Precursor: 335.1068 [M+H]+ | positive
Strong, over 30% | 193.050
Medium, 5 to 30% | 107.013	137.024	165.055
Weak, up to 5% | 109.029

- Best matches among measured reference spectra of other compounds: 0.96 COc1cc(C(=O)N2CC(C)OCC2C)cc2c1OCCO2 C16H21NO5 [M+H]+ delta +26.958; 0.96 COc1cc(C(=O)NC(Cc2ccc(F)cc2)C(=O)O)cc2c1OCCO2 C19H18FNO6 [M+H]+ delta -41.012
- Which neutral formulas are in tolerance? C8H18Cl2F2N8 (-1.3 ppm), C16H18N2O4S (+2.4 ppm), C15H23ClO4S (-3.1 ppm); 89 CHNOPSFCl formulas within 10 ppm
- Which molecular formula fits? C16H18N2O4S
- Assigned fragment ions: 193.050 C10H9O4+, 165.055 C9H9O3+, 137.024 C7H5O3+, 107.013 C6H3O2+
- What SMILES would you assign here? COc1cc(C(=O)Nc2nc(C(C)C)cs2)cc2c1OCCO2
- Which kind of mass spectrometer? Bruker timsTOF Pro 2
- Collision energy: 40 eV
- CCS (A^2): 182.6
